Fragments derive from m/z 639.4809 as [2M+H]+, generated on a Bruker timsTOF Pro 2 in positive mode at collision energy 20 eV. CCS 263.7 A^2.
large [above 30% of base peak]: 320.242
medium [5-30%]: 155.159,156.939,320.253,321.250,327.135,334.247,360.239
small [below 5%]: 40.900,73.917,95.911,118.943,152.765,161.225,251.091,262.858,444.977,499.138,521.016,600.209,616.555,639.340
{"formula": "C17H29N5O", "precursor_ion": "C34H59N10O2+", "rdbe": "6", "smiles": "CC(C)Cn1cc(NC(=O)N2CCN(C3CCCC3)CC2)cn1", "name": "4-cyclopentyl-N-[1-(2-methylpropyl)-1H-pyrazol-4-yl]piperazine-1-carboxamide"}
